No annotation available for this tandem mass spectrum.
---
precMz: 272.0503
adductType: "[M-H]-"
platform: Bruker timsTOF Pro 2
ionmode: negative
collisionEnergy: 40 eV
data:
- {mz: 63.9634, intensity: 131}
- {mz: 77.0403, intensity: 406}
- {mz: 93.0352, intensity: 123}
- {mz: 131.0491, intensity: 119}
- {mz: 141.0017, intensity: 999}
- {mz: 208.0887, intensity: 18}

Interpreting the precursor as [M-H]- gives M = 272.0503 + 1.0073, i.e. 273.0576 Da.
For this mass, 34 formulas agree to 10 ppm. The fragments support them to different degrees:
C13H11N3O2S +1.4 ppm, 100%
C10H12FN3O3S -2.8 ppm, 100%
C11H16NO3PS -4.7 ppm, 100%
C12H16ClNO2S -5.3 ppm, 100%
Tied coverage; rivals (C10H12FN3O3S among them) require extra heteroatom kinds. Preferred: C13H11N3O2S, +1.4 ppm, RDBE 10.
Proposed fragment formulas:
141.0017 C6H5O2S-, loss of C7H5N3
77.0403 C6H5-, loss of C7H5N3O2S
63.9634 O2S-, loss of C13H10N3
This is N-(1H-1,3-benzodiazol-4-yl)benzenesulfonamide (C13H11N3O2S): O=S(=O)(Nc1cccc2[nH]cnc12)c1ccccc1
